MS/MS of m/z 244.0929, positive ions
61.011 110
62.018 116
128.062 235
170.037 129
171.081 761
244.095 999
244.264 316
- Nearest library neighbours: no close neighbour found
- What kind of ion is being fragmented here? [M+NH4]+
- Based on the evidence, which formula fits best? C9H10N2O5
- Instrument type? Orbitrap ID-X
- Collision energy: stepped or merged NCE 20/30/60
